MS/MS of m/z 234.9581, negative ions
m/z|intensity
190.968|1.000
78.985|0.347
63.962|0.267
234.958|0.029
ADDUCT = [M-H]-
CANDIDATE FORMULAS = C4H7ClF2N2OS2 (-1.1 ppm), C9H2Cl2N4 (-1.2 ppm), C8HF4O2P (+1.5 ppm), C6H5ClN2O4S (-2.0 ppm), C7H6ClFN2S2 (+3.7 ppm); 9 CHNOPSFCl formulas within 5 ppm
FORMULA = C6H5ClN2O4S
PRECURSOR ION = C6H4ClN2O4S-
SMILES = CS(=O)(=O)c1ncc(Cl)c(C(=O)O)n1
INSTRUMENT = Orbitrap ID-X
COLLISION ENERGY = merged NCE 15/20/60
